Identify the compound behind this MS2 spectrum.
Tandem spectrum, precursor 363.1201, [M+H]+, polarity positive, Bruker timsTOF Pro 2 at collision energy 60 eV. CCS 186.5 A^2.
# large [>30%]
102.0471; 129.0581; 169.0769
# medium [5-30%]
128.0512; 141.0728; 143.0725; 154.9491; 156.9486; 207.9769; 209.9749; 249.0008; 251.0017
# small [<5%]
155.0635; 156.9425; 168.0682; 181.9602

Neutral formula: C17H23BrN4
Propose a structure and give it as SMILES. c1cc(Br)ccc1-n1cc(CN(C)C2CCNCC2)c(C)n1
